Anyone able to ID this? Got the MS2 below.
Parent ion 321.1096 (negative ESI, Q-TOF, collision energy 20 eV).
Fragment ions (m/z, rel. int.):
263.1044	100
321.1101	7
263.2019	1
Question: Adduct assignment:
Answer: [M-H]-
Question: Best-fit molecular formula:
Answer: C15H18N2O6
Question: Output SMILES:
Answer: C1C(C(=O)NC)OCCN1C(=O)c1ccc(OCC(=O)O)cc1
